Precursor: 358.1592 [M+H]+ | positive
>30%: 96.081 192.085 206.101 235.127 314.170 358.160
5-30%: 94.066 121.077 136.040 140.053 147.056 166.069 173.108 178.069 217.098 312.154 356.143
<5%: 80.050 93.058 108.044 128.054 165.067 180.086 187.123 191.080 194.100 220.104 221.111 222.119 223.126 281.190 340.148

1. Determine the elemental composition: C19H23N3O2S
2. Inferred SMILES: O=C(O)c1cccnc1CN1CCC(c2nc3c(s2)CCCC3)CC1
3. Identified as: 2-{[4-(4,5,6,7-tetrahydro-1,3-benzothiazol-2-yl)piperidin-1-yl]methyl}pyridine-3-carboxylic acid
4. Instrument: Bruker timsTOF Pro 2
5. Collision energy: 40 eV
6. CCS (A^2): 183.3
